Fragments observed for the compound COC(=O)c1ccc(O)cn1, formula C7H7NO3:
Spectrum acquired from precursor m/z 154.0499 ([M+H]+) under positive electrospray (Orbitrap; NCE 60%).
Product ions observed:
m/z | 44.013 | 51.023 | 53.002 | 66.033 | 76.018 | 94.028 | 112.039
rel_int | 7 | 4 | 5 | 3 | 7 | 14 | 100
ion | - | - | - | C4H4N+ | C5H2N+ | C5H4NO+ | C5H6NO2+
